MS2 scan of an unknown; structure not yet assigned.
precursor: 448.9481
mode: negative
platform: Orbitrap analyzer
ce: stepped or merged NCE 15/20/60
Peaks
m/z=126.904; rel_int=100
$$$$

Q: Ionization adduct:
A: [M+Cl]-
Q: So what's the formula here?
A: C16H15IO3S
Q: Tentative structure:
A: COc1ccc(CC(=O)O)cc1SCc1ccccc1I
